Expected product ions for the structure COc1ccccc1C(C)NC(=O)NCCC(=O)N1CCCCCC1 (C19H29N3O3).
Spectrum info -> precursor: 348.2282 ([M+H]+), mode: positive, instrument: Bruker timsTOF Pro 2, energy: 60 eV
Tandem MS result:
Abundant (30-100%):
77.0390 [C6H5+]; 79.0545 [C6H7+]; 100.1130 [C6H14N+]; 103.0548 [C8H7+]; 105.0708 [C8H9+]; 135.0813 [C9H11O+]; 154.1235 [C9H16NO+]
Less abundant (5-30%):
83.0858 [C6H11+]; 98.0973 [C6H12N+]; 120.0579; 126.0921 [C7H12NO+]; 142.1232 [C8H16NO+]
Collision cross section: 187.8
